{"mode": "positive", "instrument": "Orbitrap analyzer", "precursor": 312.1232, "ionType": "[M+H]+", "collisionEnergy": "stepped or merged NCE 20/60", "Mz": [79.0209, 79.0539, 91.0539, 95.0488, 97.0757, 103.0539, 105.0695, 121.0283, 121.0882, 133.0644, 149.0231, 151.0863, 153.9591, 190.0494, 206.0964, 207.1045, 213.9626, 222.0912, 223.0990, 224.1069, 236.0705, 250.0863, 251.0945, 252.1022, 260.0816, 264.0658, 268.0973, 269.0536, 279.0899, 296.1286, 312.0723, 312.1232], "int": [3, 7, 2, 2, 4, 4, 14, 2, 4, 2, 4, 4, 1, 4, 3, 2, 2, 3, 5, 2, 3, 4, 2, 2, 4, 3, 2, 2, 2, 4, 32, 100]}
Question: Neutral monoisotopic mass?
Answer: 311.1158
Question: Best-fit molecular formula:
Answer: C18H17NO4
Question: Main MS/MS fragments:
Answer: 250.0863 C16H12NO2+, 223.0990 C15H13NO+, 105.0695 C8H9+, 103.0539 C8H7+, 79.0539 C6H7+
Question: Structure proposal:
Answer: COc1ccc2c(c1OC)C(=O)N(c1ccc(C)c(C)c1)C2=O
Question: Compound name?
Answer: 2-(3,4-dimethylphenyl)-4,5-dimethoxy-1H-isoindole-1,3(2H)-dione
